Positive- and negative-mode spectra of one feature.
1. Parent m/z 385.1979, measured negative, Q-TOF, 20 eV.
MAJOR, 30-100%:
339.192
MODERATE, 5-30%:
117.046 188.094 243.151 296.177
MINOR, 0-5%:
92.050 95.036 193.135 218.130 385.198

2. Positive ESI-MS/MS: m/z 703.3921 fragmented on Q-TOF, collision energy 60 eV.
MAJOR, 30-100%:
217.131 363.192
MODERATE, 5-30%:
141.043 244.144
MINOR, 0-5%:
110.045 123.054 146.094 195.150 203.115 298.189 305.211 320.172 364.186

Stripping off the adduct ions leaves 340.1997 from 385.1979 as [M+HCOO]-; 340.2014 from 703.3921 as [2M+Na]+.
formula	C18H24N6O
fragments	from the [M+HCOO]- precursor, 339.192 C18H23N6O-, 193.135 C11H17N2O-, 188.094 C9H10N5-
smiles	CC(NC(=O)NCCC1=CCCCC1)c1nnnn1-c1ccccc1
